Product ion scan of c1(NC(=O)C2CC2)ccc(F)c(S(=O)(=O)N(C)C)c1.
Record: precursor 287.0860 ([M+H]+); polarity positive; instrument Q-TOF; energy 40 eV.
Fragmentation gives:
#1 69.0345[0.200]
#2 83.0297[0.580]
#3 103.0552[0.174]
#4 110.0406[1.000]
#5 111.0247[0.222]
#6 122.0411[0.082]
#7 123.0609[0.081]
#8 130.0663[0.288]
#9 133.0455[0.126]
#10 135.0487[0.150]
#11 138.0355[0.157]
#12 140.0753[0.099]
#13 150.0357[0.838]
#14 150.0714[0.096]
#15 163.0417[0.056]
#16 174.0023[0.103]
#17 178.0672[0.868]
Collision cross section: 164.1
